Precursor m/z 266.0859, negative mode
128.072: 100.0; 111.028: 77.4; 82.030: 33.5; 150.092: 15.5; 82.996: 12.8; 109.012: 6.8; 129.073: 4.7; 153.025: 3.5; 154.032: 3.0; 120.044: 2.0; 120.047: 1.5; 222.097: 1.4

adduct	[M-H]-
formula	C13H17NO3S
fragments	128.072 C6H10NO2-, 111.028 C6H7S-, 82.030 C4H4NO-
smiles	O=C(O)C1CCCN(C(=O)CCc2cccs2)C1
name	(3S)-1-[3-(thiophen-2-yl)propanoyl]piperidine-3-carboxylic acid
instrument	Bruker timsTOF Pro 2
collision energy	40 eV
ccs	164.3
